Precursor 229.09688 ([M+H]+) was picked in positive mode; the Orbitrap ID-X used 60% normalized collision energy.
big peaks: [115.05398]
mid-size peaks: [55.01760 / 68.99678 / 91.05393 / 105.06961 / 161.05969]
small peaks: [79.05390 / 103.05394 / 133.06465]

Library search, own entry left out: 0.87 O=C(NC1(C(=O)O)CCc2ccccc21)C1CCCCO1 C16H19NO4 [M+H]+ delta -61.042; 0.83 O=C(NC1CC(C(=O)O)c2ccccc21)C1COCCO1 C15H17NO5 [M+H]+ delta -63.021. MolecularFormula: C13H12N2O2. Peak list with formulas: 161.05969 C10H9O2+, 133.06465 C9H9O+, 115.05398 C9H7+, 105.06961 C8H9+, 91.05393 C7H7+, 79.05390 C6H7+, 68.99678 C3HO2+, 55.01760 C3H3O+. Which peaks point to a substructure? 91.05393 = benzyl/tropylium. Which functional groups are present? carboxylic acid, benzene ring, imidazole. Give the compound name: ozagrel. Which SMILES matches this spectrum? O=C(O)C=Cc1ccc(Cn2ccnc2)cc1.
